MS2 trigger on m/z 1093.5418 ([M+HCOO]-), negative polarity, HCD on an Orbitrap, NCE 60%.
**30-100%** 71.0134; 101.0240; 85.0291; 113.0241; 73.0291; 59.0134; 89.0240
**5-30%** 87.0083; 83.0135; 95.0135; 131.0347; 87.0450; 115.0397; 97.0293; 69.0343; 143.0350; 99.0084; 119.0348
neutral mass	1048.5454
precursor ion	C52H85O24-
diagnostic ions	113.0241 = hexuronic-acid or hexose ring fragment, 59.0134 = acetate or sugar cross-ring ion
formula	C51H84O22
rdbe	10
smiles	CC(CCC1(O)OC2CC3C4CC=C5CC(OC6OC(CO)C(OC7OC(C)C(O)C(O)C7O)C(O)C6OC6OC(C)C(O)C(O)C6O)CCC5(C)C4CCC3(C)C2C1C)COC1OC(CO)C(O)C(O)C1O
reported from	Tribulus terrestris, Trigonella foenum-graecum, Asparagus officinalis and others
